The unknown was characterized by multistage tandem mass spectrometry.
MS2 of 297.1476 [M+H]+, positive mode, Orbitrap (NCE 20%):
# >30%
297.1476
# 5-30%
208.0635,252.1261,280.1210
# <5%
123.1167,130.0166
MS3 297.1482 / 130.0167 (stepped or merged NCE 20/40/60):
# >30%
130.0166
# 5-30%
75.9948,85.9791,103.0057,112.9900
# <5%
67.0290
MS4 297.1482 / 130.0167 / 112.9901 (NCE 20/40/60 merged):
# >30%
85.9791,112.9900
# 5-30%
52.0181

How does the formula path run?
C14H22ClN4O+, minus C10H17NO gives C4H5ClN3+, minus H3N gives C4H2ClN2+
- Elemental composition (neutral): C14H21ClN4O
- Give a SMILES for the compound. CC(C)(CC1CCCN(c2ncncc2Cl)C1)C(N)=O
